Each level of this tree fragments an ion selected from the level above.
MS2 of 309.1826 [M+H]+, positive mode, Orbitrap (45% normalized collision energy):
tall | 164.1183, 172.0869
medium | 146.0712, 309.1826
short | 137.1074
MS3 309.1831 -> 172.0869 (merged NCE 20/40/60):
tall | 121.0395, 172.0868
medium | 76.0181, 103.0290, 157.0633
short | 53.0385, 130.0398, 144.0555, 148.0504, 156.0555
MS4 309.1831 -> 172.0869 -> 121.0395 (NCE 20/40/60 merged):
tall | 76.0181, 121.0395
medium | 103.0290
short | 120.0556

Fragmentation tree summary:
C17H21N6+ -(C7H11N3)-> C10H10N3+
Formula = C17H20N6
Smiles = CCc1cc(N2CCN(c3cc(C#N)ccn3)CC2)nc(C)n1
Name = 2-[4-(6-ethyl-2-methylpyrimidin-4-yl)piperazin-1-yl]pyridine-4-carbonitrile
